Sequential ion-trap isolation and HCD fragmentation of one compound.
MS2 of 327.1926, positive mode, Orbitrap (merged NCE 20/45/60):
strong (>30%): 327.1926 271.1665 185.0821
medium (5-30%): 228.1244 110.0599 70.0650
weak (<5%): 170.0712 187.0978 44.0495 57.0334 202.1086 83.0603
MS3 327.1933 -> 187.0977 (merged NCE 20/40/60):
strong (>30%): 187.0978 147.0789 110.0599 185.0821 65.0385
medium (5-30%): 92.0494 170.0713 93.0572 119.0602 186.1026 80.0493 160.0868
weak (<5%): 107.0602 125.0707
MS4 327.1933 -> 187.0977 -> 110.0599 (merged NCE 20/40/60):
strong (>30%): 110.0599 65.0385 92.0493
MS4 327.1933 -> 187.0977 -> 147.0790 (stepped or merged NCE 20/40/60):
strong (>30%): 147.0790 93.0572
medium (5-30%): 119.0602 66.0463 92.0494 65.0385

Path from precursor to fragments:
C17H23N6O+ -(C7H12N2O)-> C10H11N4+ -(C2H2N)-> C8H9N3+
What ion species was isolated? [M+H]+. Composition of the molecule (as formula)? C17H22N6O. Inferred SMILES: N1(c2ccc(Nc3cccc(C)n3)nn2)CCN(C(=O)CC)CC1.
